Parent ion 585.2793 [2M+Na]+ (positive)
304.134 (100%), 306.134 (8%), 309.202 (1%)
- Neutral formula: C15H23NO2S
- MS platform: Bruker timsTOF Pro 2
- Energy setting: stepped 20/40/60 eV
- CCS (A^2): 241.5
